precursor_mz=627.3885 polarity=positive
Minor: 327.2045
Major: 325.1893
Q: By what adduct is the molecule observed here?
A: [2M+Na]+
Q: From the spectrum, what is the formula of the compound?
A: C18H26N2O2
Q: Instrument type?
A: Bruker timsTOF Pro 2
Q: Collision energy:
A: 60 eV
Q: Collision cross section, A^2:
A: 254.1
